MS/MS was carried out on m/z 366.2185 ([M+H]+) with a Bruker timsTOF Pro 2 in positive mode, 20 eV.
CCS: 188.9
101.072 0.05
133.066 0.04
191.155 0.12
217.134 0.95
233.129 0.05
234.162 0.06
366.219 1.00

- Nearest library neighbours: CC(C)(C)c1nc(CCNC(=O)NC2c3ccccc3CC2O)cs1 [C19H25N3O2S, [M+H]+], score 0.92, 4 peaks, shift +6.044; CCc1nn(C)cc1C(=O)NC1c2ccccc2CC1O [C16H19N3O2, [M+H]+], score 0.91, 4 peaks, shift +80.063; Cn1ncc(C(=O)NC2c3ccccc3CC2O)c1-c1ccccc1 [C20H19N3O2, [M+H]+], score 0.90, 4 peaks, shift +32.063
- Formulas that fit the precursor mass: C17H30F3N3S (-0.1 ppm), C22H27N3O2 (+2.5 ppm), C17H33FNO4P (-5.2 ppm), C15H24FN9O (+6.7 ppm), C16H32FN3O3S (-9.9 ppm); 34 CHNOPSFCl formulas within 10 ppm
- What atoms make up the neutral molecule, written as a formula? C22H27N3O2
- What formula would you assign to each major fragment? 234.162 C13H20N3O+; 217.134 C13H17N2O+; 191.155 C12H19N2+
- Which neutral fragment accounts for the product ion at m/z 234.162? C9H8O
- Which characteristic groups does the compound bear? tertiary amine, urea, benzene ring
- SMILES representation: O=C(NCCCN1CCc2ccccc2C1)NC1CCOc2ccccc21
- Identify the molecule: 1-(3,4-dihydro-2H-1-benzopyran-4-yl)-3-[3-(1,2,3,4-tetrahydroisoquinolin-2-yl)propyl]urea
